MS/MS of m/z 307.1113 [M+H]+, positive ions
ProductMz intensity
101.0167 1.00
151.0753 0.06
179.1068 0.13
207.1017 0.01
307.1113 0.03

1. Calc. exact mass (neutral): 306.1038
2. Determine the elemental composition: C15H18N2O3S
3. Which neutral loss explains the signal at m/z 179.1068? C4H4N2OS
4. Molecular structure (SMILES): CCOc1ccc(CC(=O)Nc2nccs2)cc1OCC
5. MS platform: Orbitrap ID-X
6. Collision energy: NCE 30%
